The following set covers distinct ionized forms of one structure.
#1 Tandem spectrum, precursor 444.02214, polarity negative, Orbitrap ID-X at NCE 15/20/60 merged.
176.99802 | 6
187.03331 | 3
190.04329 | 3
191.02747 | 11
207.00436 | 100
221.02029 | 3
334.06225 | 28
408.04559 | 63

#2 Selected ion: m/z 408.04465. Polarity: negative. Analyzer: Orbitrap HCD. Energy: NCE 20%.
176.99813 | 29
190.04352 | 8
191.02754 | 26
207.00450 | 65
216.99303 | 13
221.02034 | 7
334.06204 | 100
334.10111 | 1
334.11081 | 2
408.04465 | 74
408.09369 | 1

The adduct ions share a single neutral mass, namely 409.0527 from 444.02214 as [M+Cl]-; 409.0519 from 408.04465 as [M-H]-.
1. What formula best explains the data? C18H14F3N3OS2
2. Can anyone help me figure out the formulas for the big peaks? from the [M+Cl]- precursor, 408.04559 C18H13F3N3OS2-
3. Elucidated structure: O=C(CSc1ncnc2sc3c(c12)CCC3)Nc1cccc(C(F)(F)F)c1
